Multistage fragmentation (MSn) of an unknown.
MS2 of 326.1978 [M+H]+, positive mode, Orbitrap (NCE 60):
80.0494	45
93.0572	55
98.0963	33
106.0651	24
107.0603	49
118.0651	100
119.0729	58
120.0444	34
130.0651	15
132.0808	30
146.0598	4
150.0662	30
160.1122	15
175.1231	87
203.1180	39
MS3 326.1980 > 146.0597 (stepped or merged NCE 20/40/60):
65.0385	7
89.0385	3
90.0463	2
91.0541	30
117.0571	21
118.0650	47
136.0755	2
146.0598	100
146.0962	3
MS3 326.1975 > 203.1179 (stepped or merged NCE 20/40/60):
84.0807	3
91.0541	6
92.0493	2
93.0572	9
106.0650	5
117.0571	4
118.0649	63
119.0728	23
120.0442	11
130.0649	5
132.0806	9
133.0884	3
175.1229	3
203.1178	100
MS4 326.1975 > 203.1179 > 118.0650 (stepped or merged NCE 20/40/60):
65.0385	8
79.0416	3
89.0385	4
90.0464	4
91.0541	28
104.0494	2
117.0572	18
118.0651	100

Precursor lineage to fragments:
C18H24N5O+ -(C9H16N4)-> C9H8NO+
C18H24N5O+ -(C6H9N3)-> C12H15N2O+ -(C4H7NO)-> C8H8N+
- What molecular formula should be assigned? C18H23N5O
- Structure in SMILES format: Cc1nccc(CNC(=O)N2CCCCCC2c2ccncc2)n1
- Molecule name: N-[(2-methylpyrimidin-4-yl)methyl]-2-(pyridin-4-yl)azepane-1-carboxamide
